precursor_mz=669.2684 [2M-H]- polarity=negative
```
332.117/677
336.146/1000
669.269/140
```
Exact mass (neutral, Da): 335.1382. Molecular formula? C18H17N5O2. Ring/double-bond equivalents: 13. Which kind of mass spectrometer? Bruker timsTOF Pro 2. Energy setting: 20 eV. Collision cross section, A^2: 255.1.
